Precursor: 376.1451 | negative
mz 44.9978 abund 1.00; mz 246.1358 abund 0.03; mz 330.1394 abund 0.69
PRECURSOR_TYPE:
[M+HCOO]-
Neutral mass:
331.1467
Chemical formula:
C16H21N5OS
Note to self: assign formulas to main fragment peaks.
330.1394 C16H20N5OS-, 246.1358 C12H16N5O-
Give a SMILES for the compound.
Cc1nc(NCCNC(=O)c2cccs2)cc(N2CCCC2)n1
Which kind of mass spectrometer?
Orbitrap ID-X
Energy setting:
NCE 15
